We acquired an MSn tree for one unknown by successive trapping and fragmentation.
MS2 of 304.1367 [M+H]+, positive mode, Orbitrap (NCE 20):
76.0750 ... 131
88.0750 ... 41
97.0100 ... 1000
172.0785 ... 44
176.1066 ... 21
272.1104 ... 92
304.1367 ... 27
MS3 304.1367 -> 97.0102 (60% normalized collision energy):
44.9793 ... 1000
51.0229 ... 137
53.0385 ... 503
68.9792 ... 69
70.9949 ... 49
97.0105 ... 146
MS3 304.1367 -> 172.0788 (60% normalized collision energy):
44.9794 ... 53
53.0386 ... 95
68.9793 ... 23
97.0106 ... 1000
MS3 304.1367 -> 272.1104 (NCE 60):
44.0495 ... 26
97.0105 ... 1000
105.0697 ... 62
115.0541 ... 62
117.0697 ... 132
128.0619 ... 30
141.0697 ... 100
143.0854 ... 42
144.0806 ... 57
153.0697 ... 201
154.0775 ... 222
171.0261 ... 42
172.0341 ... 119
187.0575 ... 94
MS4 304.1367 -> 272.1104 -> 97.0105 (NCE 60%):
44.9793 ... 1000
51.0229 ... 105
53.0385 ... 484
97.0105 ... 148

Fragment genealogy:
C17H22NO2S+ -(C12H17NO2)-> C5H5S+
C17H22NO2S+ -(C9H8O)-> C8H14NOS+
C17H22NO2S+ -(CH4O)-> C16H18NOS+ -(C11H13NO)-> C5H5S+
{"formula": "C17H21NO2S", "smiles": "COCCN(Cc1ccsc1)C(=O)CCc1ccccc1"}
